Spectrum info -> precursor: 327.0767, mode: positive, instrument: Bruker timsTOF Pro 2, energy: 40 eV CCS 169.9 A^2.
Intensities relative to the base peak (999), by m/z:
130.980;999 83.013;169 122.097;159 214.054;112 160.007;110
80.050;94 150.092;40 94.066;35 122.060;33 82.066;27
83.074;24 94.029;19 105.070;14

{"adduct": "[M+H]+", "neutral_mass": "326.0685", "formula": "C12H14N4O5S", "smiles": "c1c(C(=O)O)nnn1C1CCCN(S(=O)(=O)c2ccco2)C1", "name": "1-[1-(furan-2-sulfonyl)piperidin-3-yl]-1H-1,2,3-triazole-4-carboxylic acid"}
